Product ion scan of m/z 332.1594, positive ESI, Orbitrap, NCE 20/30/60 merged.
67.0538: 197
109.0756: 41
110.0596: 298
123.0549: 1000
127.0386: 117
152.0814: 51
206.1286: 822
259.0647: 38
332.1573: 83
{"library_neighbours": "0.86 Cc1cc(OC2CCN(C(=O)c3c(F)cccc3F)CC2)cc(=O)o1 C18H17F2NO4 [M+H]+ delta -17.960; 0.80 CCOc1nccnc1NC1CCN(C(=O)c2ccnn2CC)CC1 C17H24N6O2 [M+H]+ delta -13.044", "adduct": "[M+H]+", "candidate_formulas": "C13H25F3NO3P (-0.9 ppm), C15H23F2N3OS (-2.6 ppm), C17H21N3O4 (-3.3 ppm), C15H20F3N3O2 (+4.1 ppm), C9H23ClFN7O3 (-4.1 ppm); 20 CHNOPSFCl formulas within 5 ppm", "formula": "C17H21N3O4", "fragments": "206.1286 C11H16N3O+, 127.0386 C6H7O3+, 123.0549 C6H7N2O+, 110.0596 C6H8NO+, 67.0538 C5H7+", "smiles": "Cc1cc(C(=O)N2CCC(Oc3cc(C)oc(=O)c3)CC2)n(C)n1"}
